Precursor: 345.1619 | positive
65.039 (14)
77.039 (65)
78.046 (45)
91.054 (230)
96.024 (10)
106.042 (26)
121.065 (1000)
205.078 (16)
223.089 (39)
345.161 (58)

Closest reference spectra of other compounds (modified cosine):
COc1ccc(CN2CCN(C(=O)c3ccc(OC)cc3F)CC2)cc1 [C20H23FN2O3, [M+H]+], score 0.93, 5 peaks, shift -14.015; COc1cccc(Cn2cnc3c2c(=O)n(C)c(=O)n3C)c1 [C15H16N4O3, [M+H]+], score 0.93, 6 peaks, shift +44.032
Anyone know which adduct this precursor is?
[M+H]+
Formula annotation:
C19H21FN2O3
What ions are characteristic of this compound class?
91.054 = benzyl/tropylium; 77.039 = phenyl
Determine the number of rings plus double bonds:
10
Which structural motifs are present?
amide, methoxy, benzene ring, pyridine, aryl fluoride
Proposed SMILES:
COc1cccc(CN(CC2CCCO2)C(=O)c2ccc(F)cn2)c1
Instrument:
Bruker timsTOF Pro 2
Collision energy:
stepped 20/40/60 eV
Collision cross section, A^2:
178.3
